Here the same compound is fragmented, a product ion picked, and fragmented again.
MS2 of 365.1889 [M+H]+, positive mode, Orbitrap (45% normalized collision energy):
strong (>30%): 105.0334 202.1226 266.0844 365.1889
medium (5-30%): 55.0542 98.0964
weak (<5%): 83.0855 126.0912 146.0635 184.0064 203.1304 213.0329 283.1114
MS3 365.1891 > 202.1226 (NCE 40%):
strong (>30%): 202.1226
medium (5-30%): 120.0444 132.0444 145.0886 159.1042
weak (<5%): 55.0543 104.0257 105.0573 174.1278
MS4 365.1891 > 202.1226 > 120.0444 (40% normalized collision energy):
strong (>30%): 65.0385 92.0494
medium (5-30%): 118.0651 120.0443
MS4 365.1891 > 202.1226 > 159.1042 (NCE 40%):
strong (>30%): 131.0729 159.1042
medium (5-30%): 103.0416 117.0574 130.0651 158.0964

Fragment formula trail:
C19H29N2O3S+ -(C6H13NO2S)-> C13H16NO+ -(C6H10)-> C7H6NO+
C19H29N2O3S+ -(C6H13NO2S)-> C13H16NO+ -(C2H3O)-> C11H13N+
formula	C19H28N2O3S
smiles	CC1CCCCN1C(=O)c1ccc(S(=O)(=O)N2CCCCC2C)cc1
